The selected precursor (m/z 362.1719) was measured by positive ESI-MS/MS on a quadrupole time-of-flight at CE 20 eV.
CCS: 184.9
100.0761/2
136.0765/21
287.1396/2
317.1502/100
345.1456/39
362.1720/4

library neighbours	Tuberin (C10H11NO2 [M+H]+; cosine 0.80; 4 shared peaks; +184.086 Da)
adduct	[M+H]+
neutral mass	361.1638
candidate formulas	C18H23N3O5 (+2.4 ppm), C10H27N5O7S (+4.2 ppm), C14H29ClFNO6 (-5.9 ppm), C21H25F2NS (-8.2 ppm), C23H23NO3 (-8.8 ppm); 63 CHNOPSFCl formulas within 10 ppm
formula	C18H23N3O5
fragments	345.1456 C18H21N2O5+, 317.1502 C17H21N2O4+, 136.0765 C8H10NO+
neutral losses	H3N (ammonia) to 345.1456; CH3NO (formamide (or NH3 + CO)) to 317.1502
rdbe	9
groups	amide; lactam; methoxy; benzene ring
smiles	COc1ccccc1N1CC(C(=O)NC2(C(N)=O)CCOCC2)CC1=O
